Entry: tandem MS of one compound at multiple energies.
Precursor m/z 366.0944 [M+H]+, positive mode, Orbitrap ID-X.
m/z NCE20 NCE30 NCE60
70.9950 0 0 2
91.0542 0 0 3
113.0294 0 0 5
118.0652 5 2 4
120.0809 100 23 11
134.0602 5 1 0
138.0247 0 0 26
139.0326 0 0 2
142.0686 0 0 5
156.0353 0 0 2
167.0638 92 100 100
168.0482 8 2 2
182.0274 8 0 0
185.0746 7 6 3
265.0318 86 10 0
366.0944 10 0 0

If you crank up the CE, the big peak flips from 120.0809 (C8H10N+) to 167.0638 (C8H11N2S+).
Which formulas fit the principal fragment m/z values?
167.0638 C8H11N2S+; 138.0247 C6H6N2S+; 120.0809 C8H10N+
Molecular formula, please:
C16H19N3O3S2
Structure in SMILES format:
CCCc1nc(C)c(C(=O)NS(=O)(=O)N2CCc3ccccc32)s1
